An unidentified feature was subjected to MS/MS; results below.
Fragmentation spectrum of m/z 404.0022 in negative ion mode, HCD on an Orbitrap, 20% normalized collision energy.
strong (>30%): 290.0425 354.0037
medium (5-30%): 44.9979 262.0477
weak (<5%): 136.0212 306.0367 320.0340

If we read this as [M-H]-, the neutral should be 404.0022 + 1.0073 = 405.0095 Da.
Of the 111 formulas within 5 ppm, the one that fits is C16H8F5NO4S (+0.1 ppm, RDBE 11).
MS2 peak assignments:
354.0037 C15H7F3NO4S-, loss of CF2
290.0425 C15H7F3NO2-, loss of CF2O2S
262.0477 C14H7F3NO-, loss of C2F2O3S
Observed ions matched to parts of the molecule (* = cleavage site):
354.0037 *c1c(Oc2cc(F)cc(C#N)c2)ccc2c1C(O)C(F)(F)S2(=O)=O
290.0425 *c1ccc(Oc2cc(F)cc(C#N)c2)c(C(F)F)c1C(*)O
262.0477 *c1ccc(Oc2cc(F)cc(C#N)c2)c(C(F)F)c1*
On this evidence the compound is HIF-2alpha-IN-1 (C16H8F5NO4S), SMILES N#Cc1cc(F)cc(Oc2ccc3c(c2C(F)F)C(O)C(F)(F)S3(=O)=O)c1.
Likely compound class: Ethers
